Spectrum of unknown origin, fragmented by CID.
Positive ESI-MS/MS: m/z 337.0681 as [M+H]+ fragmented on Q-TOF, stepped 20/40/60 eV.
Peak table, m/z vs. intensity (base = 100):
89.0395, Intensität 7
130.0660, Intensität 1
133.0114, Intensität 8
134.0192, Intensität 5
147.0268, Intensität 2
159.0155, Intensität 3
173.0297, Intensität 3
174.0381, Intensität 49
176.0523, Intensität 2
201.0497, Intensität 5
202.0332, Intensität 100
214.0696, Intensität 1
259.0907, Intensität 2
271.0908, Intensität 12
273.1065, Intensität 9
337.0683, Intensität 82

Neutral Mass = 336.0602
Neutral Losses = O2S (sulfur dioxide) to 273.1065
Formula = C15H16N2O3S2
Rdbe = 9
Smiles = Cc1nc(-c2ccc(C(=O)N(C)C3CS(=O)(=O)C3)cc2)cs1
